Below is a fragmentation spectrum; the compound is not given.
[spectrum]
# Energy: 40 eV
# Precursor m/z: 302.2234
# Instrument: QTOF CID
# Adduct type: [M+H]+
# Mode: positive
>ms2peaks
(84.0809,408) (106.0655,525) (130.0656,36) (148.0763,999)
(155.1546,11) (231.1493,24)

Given [M+H]+, one obtains M = 302.2234 - 1.0073 = 301.2161 Da.
For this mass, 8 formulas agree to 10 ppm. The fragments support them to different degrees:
C15H28FN3O2 -1.4 ppm, 21%
C18H27N3O +2.4 ppm, 99%
C11H24FN9 +7.5 ppm, 47%
C15H31N3OS -8.8 ppm, 21%
Fragment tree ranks C18H27N3O first (+2.4 ppm, RDBE 7).
Breaking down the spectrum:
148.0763 C9H10NO+, loss of C9H18N2
130.0656 C9H8N+, loss of C9H20N2O
106.0655 C7H8N+, loss of C11H20N2O
84.0809 C5H10N+, loss of C13H18N2O
These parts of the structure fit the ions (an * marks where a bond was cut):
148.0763 *Cc1ccccc1NC(C)=O
106.0655 *Cc1ccccc1N*
84.0809 *CN1CCCC1
Name: N-[2-({2-[(pyrrolidin-1-yl)methyl]pyrrolidin-1-yl}methyl)phenyl]acetamide; Formula: C18H27N3O; SMILES: C1CCN(CC2CCCN2Cc2ccccc2NC(C)=O)C1
